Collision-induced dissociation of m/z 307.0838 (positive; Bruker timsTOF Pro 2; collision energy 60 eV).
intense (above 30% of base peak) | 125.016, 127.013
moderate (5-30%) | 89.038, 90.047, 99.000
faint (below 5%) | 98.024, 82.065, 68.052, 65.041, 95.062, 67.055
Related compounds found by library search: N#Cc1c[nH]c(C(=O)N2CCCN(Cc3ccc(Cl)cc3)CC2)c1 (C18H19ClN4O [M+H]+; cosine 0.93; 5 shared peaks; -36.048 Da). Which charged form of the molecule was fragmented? [M+H]+. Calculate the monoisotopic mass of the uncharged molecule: 306.0771. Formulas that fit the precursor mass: C15H15ClN2O3 (-1.9 ppm), C7H20FN4O2PS2 (+5.2 ppm), C13H14ClF3N2O (+6.0 ppm); 65 CHNOPSFCl formulas within 10 ppm. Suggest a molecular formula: C15H15ClN2O3. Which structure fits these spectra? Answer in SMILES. O=C1CC(N(C(=O)Cc2ccccc2Cl)C2CC2)C(=O)N1.
